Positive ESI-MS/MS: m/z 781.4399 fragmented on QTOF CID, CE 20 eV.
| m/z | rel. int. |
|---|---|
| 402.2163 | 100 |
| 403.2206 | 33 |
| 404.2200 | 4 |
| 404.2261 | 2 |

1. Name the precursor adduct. [2M+Na]+
2. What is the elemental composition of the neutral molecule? C23H29N3O2
3. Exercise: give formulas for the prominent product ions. 402.2163 C23H29N3NaO2+
